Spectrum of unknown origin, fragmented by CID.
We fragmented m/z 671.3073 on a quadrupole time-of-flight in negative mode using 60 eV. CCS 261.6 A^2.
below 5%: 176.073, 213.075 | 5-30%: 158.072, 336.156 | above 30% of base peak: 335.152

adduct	[2M-H]-
formula	C19H20N4O2
smiles	Cc1nnc(-c2ccc(C(=O)NCCCc3ccc(O)cc3)cc2)[nH]1
